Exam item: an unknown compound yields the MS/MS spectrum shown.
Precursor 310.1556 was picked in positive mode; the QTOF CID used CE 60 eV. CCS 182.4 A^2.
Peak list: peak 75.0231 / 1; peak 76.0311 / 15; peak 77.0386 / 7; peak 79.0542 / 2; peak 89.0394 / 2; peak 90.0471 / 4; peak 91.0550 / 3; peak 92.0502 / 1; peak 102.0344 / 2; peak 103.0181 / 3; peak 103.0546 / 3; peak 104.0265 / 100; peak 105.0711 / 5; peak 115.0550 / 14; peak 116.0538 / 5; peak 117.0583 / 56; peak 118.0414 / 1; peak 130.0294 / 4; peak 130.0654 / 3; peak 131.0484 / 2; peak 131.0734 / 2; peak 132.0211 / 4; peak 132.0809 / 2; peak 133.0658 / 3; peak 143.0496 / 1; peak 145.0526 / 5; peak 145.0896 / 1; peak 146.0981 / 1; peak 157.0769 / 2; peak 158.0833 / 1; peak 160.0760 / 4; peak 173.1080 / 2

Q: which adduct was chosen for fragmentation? [M+H]+. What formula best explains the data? C18H19N3O2. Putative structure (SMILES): C(=O)(c1ccc(C(=O)NC2CC2)cc1)N(C)c1ccc(C)cn1.
